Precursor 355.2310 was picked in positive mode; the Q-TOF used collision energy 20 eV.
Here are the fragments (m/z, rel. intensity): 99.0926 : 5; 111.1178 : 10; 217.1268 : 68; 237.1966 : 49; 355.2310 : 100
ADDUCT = [M+H]+
NEUTRAL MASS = 354.2231
PRECURSOR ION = C18H29F2N4O+
FRAGMENTS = 237.1966 C14H25N2O+, 217.1268 C9H15F2N4+, 111.1178 C8H15+
FORMULA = C18H28F2N4O
RDBE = 6
GROUPS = amide; tertiary amine; piperazine; imidazole
NAME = 1-{[1-(difluoromethyl)-1H-imidazol-2-yl]methyl}-4-(2,2-dimethylcyclohexanecarbonyl)piperazine
SMILES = c1(CN2CCN(C(=O)C3CCCCC3(C)C)CC2)nccn1C(F)F
